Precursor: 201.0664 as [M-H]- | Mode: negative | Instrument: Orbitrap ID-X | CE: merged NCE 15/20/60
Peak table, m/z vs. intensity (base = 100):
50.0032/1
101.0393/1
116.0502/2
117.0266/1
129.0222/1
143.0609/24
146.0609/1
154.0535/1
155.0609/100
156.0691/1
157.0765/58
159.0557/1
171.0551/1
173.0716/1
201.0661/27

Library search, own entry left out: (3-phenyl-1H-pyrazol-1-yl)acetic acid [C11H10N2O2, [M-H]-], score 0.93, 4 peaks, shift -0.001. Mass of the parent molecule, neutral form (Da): 202.0742. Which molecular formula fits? C11H10N2O2. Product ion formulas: 157.0765 C10H9N2-; 155.0609 C10H7N2-; 143.0609 C9H7N2-. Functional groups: carboxylic acid; benzene ring; imidazole. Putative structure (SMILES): c1(-c2cncn2CC(=O)O)ccccc1. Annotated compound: 2-(5-phenyl-1H-imidazol-1-yl)acetic acid.
